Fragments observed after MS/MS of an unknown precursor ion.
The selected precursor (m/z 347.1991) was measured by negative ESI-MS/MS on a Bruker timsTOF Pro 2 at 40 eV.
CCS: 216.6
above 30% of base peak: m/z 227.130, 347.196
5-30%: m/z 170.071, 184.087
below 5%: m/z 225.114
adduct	[M-H]-
formula	C20H24N6
smiles	C1CC(c2nc(-c3ccccc3)n[nH]2)CCN1Cc1cnn2c1CCC2
name	4-(3-phenyl-1H-1,2,4-triazol-5-yl)-1-({4H,5H,6H-pyrrolo[1,2-b]pyrazol-3-yl}methyl)piperidine
